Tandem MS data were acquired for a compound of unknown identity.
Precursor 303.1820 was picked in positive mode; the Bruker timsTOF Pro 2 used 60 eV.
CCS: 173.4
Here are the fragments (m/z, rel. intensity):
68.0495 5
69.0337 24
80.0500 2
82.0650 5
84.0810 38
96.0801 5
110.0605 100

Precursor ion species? [M+H]+
From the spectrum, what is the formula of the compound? C16H22N4O2
Structural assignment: Cc1nc(CN2CCCCC2c2noc(C3CC3)n2)oc1C
